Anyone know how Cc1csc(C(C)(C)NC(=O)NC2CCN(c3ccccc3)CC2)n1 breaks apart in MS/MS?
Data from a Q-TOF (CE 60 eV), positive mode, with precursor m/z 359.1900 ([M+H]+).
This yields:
large, >30%: 140.0534 [C7H10NS+]
medium, 5-30%: 73.0110 100.0219 [C4H6NS+] 132.0813 [C9H10N+] 160.1127 [C11H14N+]
small, <5%: 104.0496 [C7H6N+] 106.0655 [C7H8N+] 112.0220 158.0963 [C11H12N+]
Ion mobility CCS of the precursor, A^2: 187.3
